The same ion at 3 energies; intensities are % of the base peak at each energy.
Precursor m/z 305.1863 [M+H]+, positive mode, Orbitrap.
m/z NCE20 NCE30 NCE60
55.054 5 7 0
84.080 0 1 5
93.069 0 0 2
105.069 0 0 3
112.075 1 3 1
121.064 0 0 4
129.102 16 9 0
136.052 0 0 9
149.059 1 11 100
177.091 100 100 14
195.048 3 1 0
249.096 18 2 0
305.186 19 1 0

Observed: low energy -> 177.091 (C11H13O2+) base peak; high energy -> 149.059 (C9H9O2+) base peak.
fragments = 177.091 C11H13O2+; 149.059 C9H9O2+; 129.102 C6H13N2O+
formula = C17H24N2O3
smiles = CCC(NC(=O)C1CCCNC1)c1ccc2c(c1)OCCO2
